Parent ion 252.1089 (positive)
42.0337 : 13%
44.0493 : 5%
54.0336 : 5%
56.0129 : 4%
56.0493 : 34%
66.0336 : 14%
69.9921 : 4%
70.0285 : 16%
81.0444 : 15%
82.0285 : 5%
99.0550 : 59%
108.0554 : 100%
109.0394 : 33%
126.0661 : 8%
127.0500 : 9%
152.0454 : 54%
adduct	[M+H]+
candidate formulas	C10H13N5O3 (-0.9 ppm), C10H21NO2S2 (+1.0 ppm), C5H13F4N5O2 (+4.3 ppm), C9H17NO7 (+4.5 ppm); 5 CHNOPSFCl formulas within 5 ppm
formula	C10H13N5O3
groups	lactam, methoxy, urea, piperazine, pyrimidine
smiles	COc1nccc(NC(=O)N2CCNC(=O)C2)n1
instrument	Orbitrap ID-X
collision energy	60% (normalized)
